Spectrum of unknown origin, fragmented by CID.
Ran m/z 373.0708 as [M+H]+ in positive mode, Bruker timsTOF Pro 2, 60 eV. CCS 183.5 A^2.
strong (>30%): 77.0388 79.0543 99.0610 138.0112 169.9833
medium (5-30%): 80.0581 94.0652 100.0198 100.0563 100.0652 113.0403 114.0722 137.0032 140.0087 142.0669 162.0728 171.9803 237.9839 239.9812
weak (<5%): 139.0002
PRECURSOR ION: C15H16ClF2N4OS+
DIAGNOSTIC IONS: 77.0388 = phenyl
FORMULA: C15H15ClF2N4OS
SMILES: O=C(Nc1nc(-c2ccccc2Cl)ns1)N1CCCC(F)(F)CC1
